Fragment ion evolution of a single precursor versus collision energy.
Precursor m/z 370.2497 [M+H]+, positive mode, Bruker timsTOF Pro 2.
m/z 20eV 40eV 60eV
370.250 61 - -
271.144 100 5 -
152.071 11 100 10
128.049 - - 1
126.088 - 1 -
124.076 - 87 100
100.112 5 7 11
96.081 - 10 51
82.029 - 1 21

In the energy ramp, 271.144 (C16H19N2O2+) starts as the base peak and 124.076 (C7H10NO+) ends as it.
FRAGMENTS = 271.144 C16H19N2O2+; 152.071 C8H10NO2+; 124.076 C7H10NO+; 100.112 C6H14N+; 96.081 C6H10N+; 82.029 C4H4NO+
FORMULA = C22H31N3O2
NAME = 4-methyl-N-[2-(4-methylpiperidin-1-yl)-2-phenylethyl]-2-(propan-2-yl)-1,3-oxazole-5-carboxamide
SMILES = c1cccc(C(CNC(=O)c2oc(C(C)C)nc2C)N2CCC(C)CC2)c1
